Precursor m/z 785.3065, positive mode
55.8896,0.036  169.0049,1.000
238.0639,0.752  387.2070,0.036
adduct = [2M+H]+
formula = C20H25ClN2O4
fragments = 238.0639 C12H13ClNO2+, 169.0049 C8H6ClO2+
groups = amide, methoxy, benzene ring, morpholine, pyrrolidine, aryl chloride
smiles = C1CCN(C(=O)c2cc(Cl)ccc2OC)C1C(=O)N1CCOC2(CCC2)C1
instrument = Bruker timsTOF Pro 2
collision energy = 60 eV
ccs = 272.9
